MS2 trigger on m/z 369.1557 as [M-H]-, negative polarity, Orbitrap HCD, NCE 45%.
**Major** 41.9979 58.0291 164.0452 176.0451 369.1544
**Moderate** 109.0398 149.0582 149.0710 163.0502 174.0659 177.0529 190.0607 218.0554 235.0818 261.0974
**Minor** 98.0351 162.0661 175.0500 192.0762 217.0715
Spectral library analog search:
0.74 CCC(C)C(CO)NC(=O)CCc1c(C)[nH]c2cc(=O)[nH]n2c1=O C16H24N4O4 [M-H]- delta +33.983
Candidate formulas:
C16H26ClF3N2O2 (-1.4 ppm), C12H27FN6O2S2 (+2.4 ppm), C19H22N4O4 (-3.0 ppm), C10H24FN8O4P (-3.3 ppm), C15H18N10O2 (+4.2 ppm); 41 CHNOPSFCl formulas within 5 ppm
So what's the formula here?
C19H22N4O4
Signature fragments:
41.9979 = cyanate
Hydrogen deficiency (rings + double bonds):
11
Annotated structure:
Cc1[nH]c2cc(=O)[nH]n2c(=O)c1CCC(=O)NC(CO)Cc1ccccc1
